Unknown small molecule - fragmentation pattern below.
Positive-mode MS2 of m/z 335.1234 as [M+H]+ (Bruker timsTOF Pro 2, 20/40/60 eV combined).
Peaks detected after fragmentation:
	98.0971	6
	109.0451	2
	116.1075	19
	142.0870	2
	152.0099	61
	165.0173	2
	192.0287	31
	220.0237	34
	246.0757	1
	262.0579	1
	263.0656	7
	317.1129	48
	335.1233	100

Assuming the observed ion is [M+H]+, M is 335.1234 - 1.0073 = 334.1161 Da.
Taking C17H19FN2O2S from the 76 candidates at 10 ppm (+3.0 ppm error, RDBE 9).
Taking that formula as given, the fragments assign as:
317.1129 C17H18FN2OS+, loss of water (H2O)
263.0656 C13H12FN2OS+, loss of C4H8O
220.0237 C11H7FNOS+, loss of C6H13NO
192.0287 C10H7FNS+, loss of C7H13NO2
116.1075 C6H14NO+, loss of C11H6FNOS
98.0971 C6H12N+, loss of C11H8FNO2S
Verdict: CC1(C)CN(C(=O)Cc2nc(-c3ccc(F)cc3)cs2)CCO1 (formula C17H19FN2O2S).
